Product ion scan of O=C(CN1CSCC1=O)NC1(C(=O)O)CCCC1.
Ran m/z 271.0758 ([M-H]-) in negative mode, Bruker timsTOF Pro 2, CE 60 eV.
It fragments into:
72.9750 10.3 C2HOS-
90.0020 6.6 C2H4NOS-
100.9941 6.6 C3H3NOS-
102.0021 61.0 C3H4NOS-
128.0717 100.0 C6H10NO2-
Ion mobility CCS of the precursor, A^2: 163.6
